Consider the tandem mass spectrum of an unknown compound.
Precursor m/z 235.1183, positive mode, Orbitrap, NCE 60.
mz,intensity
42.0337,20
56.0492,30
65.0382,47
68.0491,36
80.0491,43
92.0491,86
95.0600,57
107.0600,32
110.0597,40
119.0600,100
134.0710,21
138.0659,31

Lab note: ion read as [M+H]+, so M = 235.1183 - 1.0073 = 234.1110 Da.
Got 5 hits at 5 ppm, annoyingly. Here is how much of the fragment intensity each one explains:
C6H15ClN8 +0.9 ppm, 49%
C11H14N4O2 -2.8 ppm, 100%
C10H18O6 +2.9 ppm, 0%
Top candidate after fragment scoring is C11H14N4O2 at -2.8 ppm with RDBE 7.
With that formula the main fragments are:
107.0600 C6H7N2+, loss of C5H8N2O2
95.0600 C5H7N2+, loss of C6H8N2O2
80.0491 C5H6N+, loss of C6H9N3O2
Annotation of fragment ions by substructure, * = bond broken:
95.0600 *n1ccnc1CC
The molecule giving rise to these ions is CCc1nccn1-c1c(C(=O)O)c(C)nn1C (C11H14N4O2).
